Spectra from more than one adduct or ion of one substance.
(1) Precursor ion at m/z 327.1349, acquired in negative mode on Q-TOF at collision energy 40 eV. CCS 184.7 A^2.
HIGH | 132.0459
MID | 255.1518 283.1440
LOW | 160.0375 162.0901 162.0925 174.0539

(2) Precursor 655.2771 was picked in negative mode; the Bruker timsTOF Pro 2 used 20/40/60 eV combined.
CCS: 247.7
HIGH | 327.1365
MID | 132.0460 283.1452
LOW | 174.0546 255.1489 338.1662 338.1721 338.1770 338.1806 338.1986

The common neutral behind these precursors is 328.1422 from 327.1349 as [M-H]-, 328.1422 from 655.2771 as [2M-H]-.
Which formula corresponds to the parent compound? C18H20N2O4. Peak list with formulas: from the [M-H]- precursor, 283.1440 C17H19N2O2-, 255.1518 C16H19N2O-, 162.0925 C10H12NO-, 132.0459 C8H6NO-. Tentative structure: Cc1ccc2oc(C(=O)N3C(C(=O)O)CC4CCCCC43)cc2n1.
